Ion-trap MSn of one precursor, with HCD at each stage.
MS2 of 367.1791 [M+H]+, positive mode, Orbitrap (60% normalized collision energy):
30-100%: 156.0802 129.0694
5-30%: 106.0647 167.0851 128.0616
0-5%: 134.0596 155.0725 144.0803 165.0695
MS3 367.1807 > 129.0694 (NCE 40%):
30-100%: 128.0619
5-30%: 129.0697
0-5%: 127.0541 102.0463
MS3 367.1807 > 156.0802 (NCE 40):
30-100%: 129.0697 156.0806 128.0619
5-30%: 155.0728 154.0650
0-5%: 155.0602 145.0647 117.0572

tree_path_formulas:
C25H23N2O+ -(C15H14N2O)-> C10H9+
C25H23N2O+ -(C14H13NO)-> C11H10N+
formula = C25H22N2O
smiles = O=C(C(c1ccccc1)c1ccccc1)N1CCc2[nH]c3ccccc3c2C1
